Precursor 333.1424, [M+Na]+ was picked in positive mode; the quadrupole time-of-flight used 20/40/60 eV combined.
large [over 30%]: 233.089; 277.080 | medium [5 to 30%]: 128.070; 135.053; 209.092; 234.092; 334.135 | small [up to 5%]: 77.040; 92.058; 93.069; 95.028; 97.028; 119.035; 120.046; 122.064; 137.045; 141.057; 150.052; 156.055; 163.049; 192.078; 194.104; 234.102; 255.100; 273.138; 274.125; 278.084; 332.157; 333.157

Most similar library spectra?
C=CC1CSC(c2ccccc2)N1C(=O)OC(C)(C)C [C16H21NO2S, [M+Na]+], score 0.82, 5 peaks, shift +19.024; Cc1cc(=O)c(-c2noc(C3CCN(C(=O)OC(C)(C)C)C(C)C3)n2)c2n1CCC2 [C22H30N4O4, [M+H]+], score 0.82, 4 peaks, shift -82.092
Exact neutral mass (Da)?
310.1529
State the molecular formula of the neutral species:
C15H22N2O5
Key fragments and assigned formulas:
277.080 C11H14N2NaO5+; 233.089 C10H14N2NaO3+; 209.092 C10H13N2O3+; 135.053 C5H8N2NaO+; 128.070 C6H10NO2+
Precursor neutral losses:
C4H8 (butene) to 277.080; C5H8O2 (a Boc group, as isobutene + CO2) to 233.089
Structure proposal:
Cc1cc(CNC(=O)C2(C(=O)OC(C)(C)C)CCCO2)no1
